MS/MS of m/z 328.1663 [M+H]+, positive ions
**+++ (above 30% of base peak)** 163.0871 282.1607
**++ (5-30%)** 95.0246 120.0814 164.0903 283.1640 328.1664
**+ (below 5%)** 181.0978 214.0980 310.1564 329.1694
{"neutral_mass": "327.1583", "formula": "C18H21N3O3", "fragments": "282.1607 C17H20N3O+, 163.0871 C9H11N2O+, 120.0814 C8H10N+, 95.0246 C4H3N2O+", "diagnostic_ions": "120.0814 = phenylalanine immonium", "smiles": "O=C(NC(Cc1ccccc1)C(=O)O)c1ccn(C2CCCC2)n1", "instrument": "Bruker timsTOF Pro 2", "collision_energy": "20 eV", "ccs": "178.7"}
